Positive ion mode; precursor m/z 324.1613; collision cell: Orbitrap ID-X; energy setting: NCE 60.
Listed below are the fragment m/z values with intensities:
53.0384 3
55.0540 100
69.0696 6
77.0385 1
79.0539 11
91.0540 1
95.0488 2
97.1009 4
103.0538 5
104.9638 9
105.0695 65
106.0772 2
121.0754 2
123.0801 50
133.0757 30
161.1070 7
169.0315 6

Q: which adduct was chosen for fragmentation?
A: [M+H]+
Q: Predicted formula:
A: C17H25NO3S
Q: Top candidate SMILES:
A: Cc1ccc(S(=O)(=O)CC(=O)NC2CCCCCC2)cc1C
